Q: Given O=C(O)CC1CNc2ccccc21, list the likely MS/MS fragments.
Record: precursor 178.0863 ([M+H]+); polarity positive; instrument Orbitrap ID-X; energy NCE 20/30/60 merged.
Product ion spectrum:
[118.065, 100], [91.054, 35], [178.086, 19], [160.076, 11], [117.057, 7], [86.003, 4], [132.081, 4], [115.054, 2], [107.000, 2].
